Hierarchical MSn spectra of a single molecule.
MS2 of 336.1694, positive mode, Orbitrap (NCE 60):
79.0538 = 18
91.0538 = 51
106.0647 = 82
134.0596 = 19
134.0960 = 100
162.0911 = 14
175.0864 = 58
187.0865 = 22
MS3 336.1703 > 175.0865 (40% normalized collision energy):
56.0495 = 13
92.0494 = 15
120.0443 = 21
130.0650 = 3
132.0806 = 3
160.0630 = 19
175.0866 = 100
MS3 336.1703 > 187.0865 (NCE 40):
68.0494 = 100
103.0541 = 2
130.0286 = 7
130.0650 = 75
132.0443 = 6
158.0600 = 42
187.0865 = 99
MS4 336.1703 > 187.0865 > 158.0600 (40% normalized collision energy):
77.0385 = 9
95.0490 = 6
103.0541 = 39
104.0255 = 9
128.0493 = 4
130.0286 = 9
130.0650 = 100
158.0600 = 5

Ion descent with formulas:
C20H22N3O2+ -(C10H11NO)-> C10H11N2O+
C20H22N3O2+ -(C9H11NO)-> C11H11N2O+ -(CH3N)-> C10H8NO+
1. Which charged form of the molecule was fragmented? [M+H]+
2. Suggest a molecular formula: C20H21N3O2
3. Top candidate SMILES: CCc1nc(OCC(=O)N(CC)c2ccccc2)c2ccccc2n1
4. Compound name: N-ethyl-2-[(2-ethylquinazolin-4-yl)oxy]-N-phenylacetamide
